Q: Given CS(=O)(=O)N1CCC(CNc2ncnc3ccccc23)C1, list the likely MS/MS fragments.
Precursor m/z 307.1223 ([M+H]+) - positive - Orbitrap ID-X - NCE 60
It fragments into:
- intense: 146.071 158.071
- moderate: 84.081 130.053 131.060 159.079 170.071 184.087 186.103
- faint: 82.065 129.045 169.076
